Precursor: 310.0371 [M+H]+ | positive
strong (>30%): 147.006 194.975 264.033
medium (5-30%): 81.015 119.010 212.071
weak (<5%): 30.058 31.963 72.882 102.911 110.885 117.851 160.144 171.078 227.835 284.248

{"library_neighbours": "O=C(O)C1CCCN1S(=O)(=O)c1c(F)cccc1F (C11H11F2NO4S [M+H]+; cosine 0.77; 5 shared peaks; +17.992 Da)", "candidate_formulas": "C9H13ClF4NO2P (-3.3 ppm), C11H10F3NO4S (+5.0 ppm), C13H9ClFN3O3 (-5.9 ppm), C6H15Cl2FN5O2P (-8.5 ppm); 69 CHNOPSFCl formulas within 10 ppm", "formula": "C11H10F3NO4S", "groups": "carboxylic acid, sulfonamide, benzene ring, pyrrolidine, aryl fluoride", "smiles": "O=C(O)C1CCN(S(=O)(=O)c2ccc(F)c(F)c2F)C1", "instrument": "Bruker timsTOF Pro 2", "collision_energy": "stepped 20/40/60 eV", "ccs": "153.2"}
